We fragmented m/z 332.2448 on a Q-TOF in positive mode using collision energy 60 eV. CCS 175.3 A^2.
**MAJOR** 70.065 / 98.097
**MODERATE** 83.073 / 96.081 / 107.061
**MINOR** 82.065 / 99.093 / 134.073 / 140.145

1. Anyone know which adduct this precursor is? [M+H]+
2. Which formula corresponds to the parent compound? C18H29N5O
3. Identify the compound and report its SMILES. Cc1cc(C(=O)N2CCN(C3CCN(C)CC3)C(C)C2)nc(C)n1
